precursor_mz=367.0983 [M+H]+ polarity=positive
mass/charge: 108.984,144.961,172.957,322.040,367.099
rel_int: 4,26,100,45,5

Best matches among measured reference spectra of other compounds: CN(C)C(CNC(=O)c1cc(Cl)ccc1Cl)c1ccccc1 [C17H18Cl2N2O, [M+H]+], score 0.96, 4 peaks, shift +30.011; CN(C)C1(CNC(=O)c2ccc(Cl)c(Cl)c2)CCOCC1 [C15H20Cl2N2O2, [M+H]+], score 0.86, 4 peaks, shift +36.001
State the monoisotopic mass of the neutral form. 366.0902
Which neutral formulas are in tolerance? C18H20Cl2N2O2 (+2.3 ppm), C13H20Cl2F4N2O (+5.9 ppm), C12H19ClN4O7 (-8.7 ppm), C11H19ClN6O4S (+9.1 ppm); 150 CHNOPSFCl formulas within 10 ppm
What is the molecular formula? C18H20Cl2N2O2
Looking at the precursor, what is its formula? C18H21Cl2N2O2+
What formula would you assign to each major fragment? 322.040 C16H14Cl2NO2+, 172.957 C7H3Cl2O+, 144.961 C6H3Cl2+, 108.984 C6H2Cl+
What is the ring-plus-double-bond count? 9
What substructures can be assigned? amide; methoxy; tertiary amine; benzene ring; aryl chloride
Structure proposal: COc1cccc(C(CNC(=O)c2cc(Cl)ccc2Cl)N(C)C)c1
Which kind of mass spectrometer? Bruker timsTOF Pro 2
Collision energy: 20/40/60 eV combined
CCS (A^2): 187.9
